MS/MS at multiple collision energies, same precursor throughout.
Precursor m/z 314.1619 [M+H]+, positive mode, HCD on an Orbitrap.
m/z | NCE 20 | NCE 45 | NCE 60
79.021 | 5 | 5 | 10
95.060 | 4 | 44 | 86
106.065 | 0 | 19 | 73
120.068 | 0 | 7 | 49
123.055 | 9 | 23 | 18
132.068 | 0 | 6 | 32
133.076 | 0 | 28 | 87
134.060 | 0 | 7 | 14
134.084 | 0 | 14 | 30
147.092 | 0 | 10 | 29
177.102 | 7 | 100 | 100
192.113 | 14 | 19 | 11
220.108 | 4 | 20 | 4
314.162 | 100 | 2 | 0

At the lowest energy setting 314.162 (C16H20N5O2+) is the base peak; at the highest, 177.102 (C10H13N2O+) is.
fragments: 220.108 C11H14N3O2+, 192.113 C10H14N3O+, 177.102 C10H13N2O+, 147.092 C9H11N2+, 134.084 C8H10N2+, 134.060 C8H8NO+, 133.076 C8H9N2+, 132.068 C8H8N2+
formula: C16H19N5O2
smiles: Cc1cc(C(=O)NCc2cccc(N3CCOCC3)n2)cnn1
